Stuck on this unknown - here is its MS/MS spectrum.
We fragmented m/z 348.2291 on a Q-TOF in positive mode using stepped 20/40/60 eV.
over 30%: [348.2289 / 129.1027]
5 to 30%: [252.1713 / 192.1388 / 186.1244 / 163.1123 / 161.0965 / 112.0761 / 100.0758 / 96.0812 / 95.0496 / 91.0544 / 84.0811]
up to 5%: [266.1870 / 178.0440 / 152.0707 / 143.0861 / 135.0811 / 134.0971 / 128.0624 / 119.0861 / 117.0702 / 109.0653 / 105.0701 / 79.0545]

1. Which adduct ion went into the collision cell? [M+H]+
2. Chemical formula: C19H29N3O3
3. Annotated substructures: amide, tertiary amine, piperidine, furan
4. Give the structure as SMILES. Cc1ccc(C2CCCCCN2CC(=O)N2CCCC(C(N)=O)C2)o1
